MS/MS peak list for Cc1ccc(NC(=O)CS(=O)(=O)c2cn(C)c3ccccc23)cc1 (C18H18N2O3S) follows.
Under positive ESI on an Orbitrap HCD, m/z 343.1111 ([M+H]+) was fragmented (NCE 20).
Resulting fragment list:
[[108.081, 100%][C7H10N+] [131.073, 73%][C9H9N+] [132.081, 4%][C9H10N+] [144.081, 74%] [148.076, 4%][C9H10NO+] [172.076, 8%] [194.027, 23%][C9H8NO2S+] [212.038, 5%][C9H10NO3S+] [261.139, 10%] [279.150, 3%] [325.101, 2%][C18H17N2O2S+] [343.111, 24%][C18H19N2O3S+]]
